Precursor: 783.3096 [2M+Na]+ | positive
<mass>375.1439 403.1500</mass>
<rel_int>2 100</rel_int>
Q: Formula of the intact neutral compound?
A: C19H20N6O3
Q: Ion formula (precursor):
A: C38H40N12NaO6+
Q: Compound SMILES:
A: Cc1nnnn1-c1cccc(NC(=O)c2ccccc2OCC(=O)N(C)C)c1
Q: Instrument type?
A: Bruker timsTOF Pro 2
Q: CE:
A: 20 eV
Q: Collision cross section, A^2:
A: 264.9
